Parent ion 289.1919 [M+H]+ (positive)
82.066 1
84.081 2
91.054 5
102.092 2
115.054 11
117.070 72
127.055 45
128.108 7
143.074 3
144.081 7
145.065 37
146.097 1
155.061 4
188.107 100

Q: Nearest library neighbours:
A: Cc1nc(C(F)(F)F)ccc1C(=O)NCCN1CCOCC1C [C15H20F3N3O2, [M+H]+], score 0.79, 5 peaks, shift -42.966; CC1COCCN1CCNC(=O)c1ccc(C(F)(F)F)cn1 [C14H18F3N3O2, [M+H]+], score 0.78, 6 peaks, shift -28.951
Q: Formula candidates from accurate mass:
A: C14H25FN2O3 (-1.0 ppm), C17H24N2O2 (+2.9 ppm), C7H22F2N8O2 (+4.3 ppm), C12H24F4N2O (+7.5 ppm); 11 CHNOPSFCl formulas within 10 ppm
Q: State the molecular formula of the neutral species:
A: C17H24N2O2
Q: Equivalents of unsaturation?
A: 7
Q: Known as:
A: (1S,2S)-N-[2-(4-hydroxypiperidin-1-yl)ethyl]-2-phenylcyclopropane-1-carboxamide
Q: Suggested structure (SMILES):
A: O=C(NCCN1CCC(O)CC1)C1CC1c1ccccc1
Q: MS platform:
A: Bruker timsTOF Pro 2
Q: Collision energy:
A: 40 eV
Q: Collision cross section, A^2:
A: 177.3
